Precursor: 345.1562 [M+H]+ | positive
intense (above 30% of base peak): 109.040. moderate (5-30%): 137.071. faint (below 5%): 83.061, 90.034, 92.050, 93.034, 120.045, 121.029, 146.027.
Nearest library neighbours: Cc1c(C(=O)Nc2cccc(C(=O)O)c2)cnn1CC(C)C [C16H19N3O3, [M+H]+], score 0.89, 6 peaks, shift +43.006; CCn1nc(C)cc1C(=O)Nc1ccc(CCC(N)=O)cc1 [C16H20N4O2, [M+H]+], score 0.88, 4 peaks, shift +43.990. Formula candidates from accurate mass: C17H20N4O4 (+1.4 ppm), C15H25N2O5P (-3.4 ppm), C13H28O8S (-4.5 ppm); 63 CHNOPSFCl formulas within 10 ppm. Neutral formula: C17H20N4O4. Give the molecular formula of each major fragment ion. 137.071 C7H9N2O+, 120.045 C7H6NO+, 109.040 C5H5N2O+. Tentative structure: CCn1nc(C)cc1C(=O)Nc1ccc(C(=O)NC(C)C(=O)O)cc1. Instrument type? Bruker timsTOF Pro 2. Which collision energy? 60 eV. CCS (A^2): 196.8.
